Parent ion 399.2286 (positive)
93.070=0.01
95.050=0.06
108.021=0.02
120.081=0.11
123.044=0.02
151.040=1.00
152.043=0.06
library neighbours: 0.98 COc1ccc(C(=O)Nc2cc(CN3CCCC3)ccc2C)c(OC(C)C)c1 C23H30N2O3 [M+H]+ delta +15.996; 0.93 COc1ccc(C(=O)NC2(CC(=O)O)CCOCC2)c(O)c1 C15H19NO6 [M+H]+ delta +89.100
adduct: [M+H]+
neutral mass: 398.2206
formula: C23H30N2O4
fragments: 151.040 C8H7O3+, 120.081 C8H10N+, 95.050 C6H7O+
smiles: COc1ccc(C(=O)Nc2cc(CN3CCOCC3)ccc2C)c(OC(C)C)c1
instrument: Bruker timsTOF Pro 2
collision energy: 60 eV
ccs: 203.1
